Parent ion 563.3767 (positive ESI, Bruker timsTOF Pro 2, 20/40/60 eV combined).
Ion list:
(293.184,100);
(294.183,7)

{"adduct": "[2M+Na]+", "formula": "C14H26N2O3", "fragments": "293.184 C14H26N2NaO3+", "rdbe": "3"}
